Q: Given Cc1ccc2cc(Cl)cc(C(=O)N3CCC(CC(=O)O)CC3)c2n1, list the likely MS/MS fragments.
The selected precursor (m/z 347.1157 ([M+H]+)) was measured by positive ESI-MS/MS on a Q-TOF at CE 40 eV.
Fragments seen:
[
141.059 | 52
149.016 | 32
176.027 | 165
204.022 | 999
]
CCS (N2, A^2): 181.2
